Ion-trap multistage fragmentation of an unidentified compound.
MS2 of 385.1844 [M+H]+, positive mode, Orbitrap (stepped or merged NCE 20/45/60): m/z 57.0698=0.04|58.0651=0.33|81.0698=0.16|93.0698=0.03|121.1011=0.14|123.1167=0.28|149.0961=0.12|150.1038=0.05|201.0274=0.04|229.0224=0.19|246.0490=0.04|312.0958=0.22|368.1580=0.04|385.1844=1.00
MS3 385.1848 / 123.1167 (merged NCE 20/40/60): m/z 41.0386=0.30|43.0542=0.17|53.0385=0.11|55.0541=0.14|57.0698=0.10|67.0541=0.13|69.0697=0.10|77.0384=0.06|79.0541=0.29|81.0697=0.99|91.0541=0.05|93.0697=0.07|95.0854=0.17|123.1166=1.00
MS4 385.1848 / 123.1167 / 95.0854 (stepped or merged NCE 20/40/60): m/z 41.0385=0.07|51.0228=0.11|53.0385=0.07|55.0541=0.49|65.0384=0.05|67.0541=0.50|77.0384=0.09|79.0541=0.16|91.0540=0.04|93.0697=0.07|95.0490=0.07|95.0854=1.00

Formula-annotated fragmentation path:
C19H34BrN2O+, minus C10H19BrN2O gives C9H15+, minus C2H4 gives C7H11+
1. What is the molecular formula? C19H33BrN2O
2. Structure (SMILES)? CC1(C)CC(NC(=O)C23CCC(C)(C2Br)C3(C)C)CC(C)(C)N1
